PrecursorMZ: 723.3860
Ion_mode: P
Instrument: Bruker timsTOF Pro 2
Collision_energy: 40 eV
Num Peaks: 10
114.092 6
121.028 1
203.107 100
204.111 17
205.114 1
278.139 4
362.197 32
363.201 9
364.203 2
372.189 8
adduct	[2M+H]+
formula	C20H27NO5
smiles	c1cc(OC2CCCCC2)cc(C(=O)N(CC(=O)O)C2CCOCC2)c1
